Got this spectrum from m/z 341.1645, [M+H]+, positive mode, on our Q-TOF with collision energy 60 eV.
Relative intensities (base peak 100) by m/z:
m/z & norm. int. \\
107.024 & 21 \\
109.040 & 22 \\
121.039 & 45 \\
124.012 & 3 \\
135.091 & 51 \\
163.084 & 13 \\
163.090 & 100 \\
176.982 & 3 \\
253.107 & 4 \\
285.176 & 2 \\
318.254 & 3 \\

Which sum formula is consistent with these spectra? C15H24N4O3S
Determine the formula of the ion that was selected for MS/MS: C15H25N4O3S+
SMILES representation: CC1CCn2cc(C(=O)N3CC(C)C(CS(N)(=O)=O)C3)nc2C1
